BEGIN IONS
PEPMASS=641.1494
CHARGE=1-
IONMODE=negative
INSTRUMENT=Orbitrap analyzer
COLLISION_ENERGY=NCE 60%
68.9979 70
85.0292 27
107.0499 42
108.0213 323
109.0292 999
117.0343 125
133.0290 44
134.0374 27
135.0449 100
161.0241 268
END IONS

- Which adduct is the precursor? [M+HCOO]-
- Uncharged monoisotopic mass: 596.1530
- m/z 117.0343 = C8H5O-
- What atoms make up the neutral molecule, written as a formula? C30H28O13
- RDB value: 17
- Structure, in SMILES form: O=C1C=CC(O)(C=CC(=O)OCC2OC(Oc3ccc(O)cc3)C(O)C(OC(=O)C=CC3(O)C=CC(=O)C=C3)C2O)C=C1
